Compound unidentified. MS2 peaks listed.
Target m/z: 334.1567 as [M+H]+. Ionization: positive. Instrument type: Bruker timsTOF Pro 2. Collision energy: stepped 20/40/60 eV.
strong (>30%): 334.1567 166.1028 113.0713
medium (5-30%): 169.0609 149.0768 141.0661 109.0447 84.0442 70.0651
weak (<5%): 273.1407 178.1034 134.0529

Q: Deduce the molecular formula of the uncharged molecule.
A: C17H20FN3O3
Q: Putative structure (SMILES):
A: CC1(C)C(=O)NC(=O)N1CC(=O)N1CCC(c2ccc(F)cc2)C1
Q: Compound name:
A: 1-{2-[3-(4-fluorophenyl)pyrrolidin-1-yl]-2-oxoethyl}-5,5-dimethylimidazolidine-2,4-dione
